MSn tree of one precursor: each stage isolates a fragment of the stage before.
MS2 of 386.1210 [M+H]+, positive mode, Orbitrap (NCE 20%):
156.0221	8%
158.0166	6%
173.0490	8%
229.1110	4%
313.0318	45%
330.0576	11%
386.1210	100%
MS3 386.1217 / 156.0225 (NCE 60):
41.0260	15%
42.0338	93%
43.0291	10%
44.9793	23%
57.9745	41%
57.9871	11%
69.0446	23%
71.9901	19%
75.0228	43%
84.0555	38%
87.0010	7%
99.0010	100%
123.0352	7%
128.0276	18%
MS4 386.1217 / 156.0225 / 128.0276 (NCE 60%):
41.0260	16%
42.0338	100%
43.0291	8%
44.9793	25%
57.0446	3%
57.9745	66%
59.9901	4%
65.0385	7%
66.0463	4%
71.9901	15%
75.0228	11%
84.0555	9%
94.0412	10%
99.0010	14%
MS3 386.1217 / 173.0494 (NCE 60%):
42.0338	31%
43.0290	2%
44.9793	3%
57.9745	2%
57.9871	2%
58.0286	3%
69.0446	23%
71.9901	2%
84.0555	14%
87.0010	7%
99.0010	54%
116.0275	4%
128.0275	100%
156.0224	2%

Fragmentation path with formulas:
C16H22ClFN5OS+, minus C11H16ClFN2 gives C5H6N3OS+, minus CO gives C4H6N3S+
C16H22ClFN5OS+, minus C11H13ClFN gives C5H9N4OS+
Top-ranked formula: C16H21ClFN5OS. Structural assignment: Cc1nnc(SCC(=O)NC(C)(C)C)n1NCc1c(F)cccc1Cl.
